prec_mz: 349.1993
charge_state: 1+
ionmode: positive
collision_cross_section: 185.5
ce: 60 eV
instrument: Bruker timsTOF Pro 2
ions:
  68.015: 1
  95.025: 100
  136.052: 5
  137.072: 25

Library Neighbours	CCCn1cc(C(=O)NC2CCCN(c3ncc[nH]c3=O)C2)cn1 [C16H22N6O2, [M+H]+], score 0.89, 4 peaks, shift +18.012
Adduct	[M+H]+
Formula	C16H24N6O3
Fragments	137.072 C7H9N2O+, 136.052 C6H6N3O+, 95.025 C4H3N2O+
Smiles	CCn1c(C2CC(OC)CN2C(=O)c2cn(C(C)C)cn2)n[nH]c1=O
